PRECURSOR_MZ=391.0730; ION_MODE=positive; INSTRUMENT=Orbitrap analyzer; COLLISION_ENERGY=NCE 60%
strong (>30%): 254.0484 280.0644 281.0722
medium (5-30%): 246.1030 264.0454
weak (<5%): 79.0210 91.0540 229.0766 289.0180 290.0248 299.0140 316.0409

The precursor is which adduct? [M+H]+. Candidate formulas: C13H13ClF2N6O4 (+0.6 ppm), C9H18Cl2FN8O2P (+1.5 ppm), C18H16Cl2N4O2 (+1.8 ppm), C13H10N8O7 (-3.9 ppm), C24H10N2O4 (+4.3 ppm); 101 CHNOPSFCl formulas within 5 ppm. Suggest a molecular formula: C18H16Cl2N4O2. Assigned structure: Nc1ccc(-c2cc(Cl)c(Cl)c3[nH]c4c(c23)CN(C(=O)CO)CC4)cn1.
